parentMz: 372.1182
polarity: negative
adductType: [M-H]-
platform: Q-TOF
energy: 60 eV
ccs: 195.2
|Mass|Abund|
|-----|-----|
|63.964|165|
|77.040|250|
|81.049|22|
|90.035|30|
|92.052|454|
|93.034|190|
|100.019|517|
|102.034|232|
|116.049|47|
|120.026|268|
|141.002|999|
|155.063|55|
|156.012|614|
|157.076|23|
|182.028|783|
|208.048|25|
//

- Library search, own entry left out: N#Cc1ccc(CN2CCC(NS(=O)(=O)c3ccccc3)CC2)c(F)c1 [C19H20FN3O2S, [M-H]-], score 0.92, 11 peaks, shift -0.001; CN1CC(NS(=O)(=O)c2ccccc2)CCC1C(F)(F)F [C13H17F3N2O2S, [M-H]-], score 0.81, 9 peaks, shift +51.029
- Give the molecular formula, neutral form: C19H20FN3O2S
- Major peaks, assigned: 182.028 C8H8NO2S-, 156.012 C6H6NO2S-, 141.002 C6H5O2S-, 120.026 C7H3FN-, 102.034 C7H4N-, 100.019 C7H2N-, 77.040 C6H5-, 63.964 O2S-
- Any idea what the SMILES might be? N#Cc1ccc(F)c(CN2CCC(NS(=O)(=O)c3ccccc3)CC2)c1
- Which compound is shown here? N-{1-[(5-cyano-2-fluorophenyl)methyl]piperidin-4-yl}benzenesulfonamide
